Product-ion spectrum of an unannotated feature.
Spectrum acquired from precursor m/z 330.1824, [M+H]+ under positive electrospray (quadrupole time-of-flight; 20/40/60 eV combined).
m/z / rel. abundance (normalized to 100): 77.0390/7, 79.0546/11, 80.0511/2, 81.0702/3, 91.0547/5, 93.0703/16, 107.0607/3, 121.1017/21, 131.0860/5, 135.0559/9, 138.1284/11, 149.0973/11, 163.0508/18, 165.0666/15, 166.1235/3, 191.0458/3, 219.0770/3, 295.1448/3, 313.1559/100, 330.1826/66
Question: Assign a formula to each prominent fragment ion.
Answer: 313.1559 C18H21N2O3+, 165.0666 C8H9N2O2+, 163.0508 C8H7N2O2+, 121.1017 C9H13+, 93.0703 C7H9+
Question: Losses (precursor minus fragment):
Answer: H3N (ammonia) to 313.1559
Question: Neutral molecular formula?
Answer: C18H23N3O3
Question: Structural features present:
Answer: amide, lactam, primary amine, benzene ring
Question: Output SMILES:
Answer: NC1C2CCCC1CC(C(=O)Nc1ccc3c(c1)OCC(=O)N3)C2
